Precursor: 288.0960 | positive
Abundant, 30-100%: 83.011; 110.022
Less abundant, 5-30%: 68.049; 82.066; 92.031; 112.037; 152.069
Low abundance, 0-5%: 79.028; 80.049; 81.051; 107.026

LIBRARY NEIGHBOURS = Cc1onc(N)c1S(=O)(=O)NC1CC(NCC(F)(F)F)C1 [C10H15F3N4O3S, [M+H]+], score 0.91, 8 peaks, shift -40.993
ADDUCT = [M+H]+
CANDIDATE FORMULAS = C12H12F3N3O2 (+2.0 ppm), C7H15F2N5O3S (+8.2 ppm), C12H18ClN3OS (+9.8 ppm); 33 CHNOPSFCl formulas within 10 ppm
FORMULA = C12H12F3N3O2
FRAGMENTS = 152.069 C6H9F3N+; 112.037 C3H5F3N+; 110.022 C3H3F3N+; 83.011 C2H2F3+; 68.049 C4H6N+
SMILES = c1coc(-c2noc(CN(CC(F)(F)F)C3CC3)n2)c1
NAME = N-{[3-(furan-2-yl)-1,2,4-oxadiazol-5-yl]methyl}-N-(2,2,2-trifluoroethyl)cyclopropanamine
INSTRUMENT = Bruker timsTOF Pro 2
COLLISION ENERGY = 60 eV
CCS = 161.1
